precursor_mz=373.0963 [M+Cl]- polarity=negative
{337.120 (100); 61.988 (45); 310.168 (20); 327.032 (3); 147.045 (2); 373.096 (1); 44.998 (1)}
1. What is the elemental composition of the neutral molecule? C19H18N2O4
2. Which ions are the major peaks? 337.120 C19H17N2O4-
3. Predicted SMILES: CCC(=O)Nc1ccc(NC(=O)CC2OC(=O)c3ccccc32)cc1
4. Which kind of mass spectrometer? Orbitrap ID-X
5. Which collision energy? NCE 15%
